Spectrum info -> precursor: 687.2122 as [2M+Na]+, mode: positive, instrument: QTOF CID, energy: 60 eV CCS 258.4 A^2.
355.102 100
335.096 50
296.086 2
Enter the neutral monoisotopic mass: 332.1119
What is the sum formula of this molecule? C13H18F2N4O2S
Structural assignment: CSc1nn(C)c(NC(=O)C2CCCC(F)(F)C2)c1C(N)=O
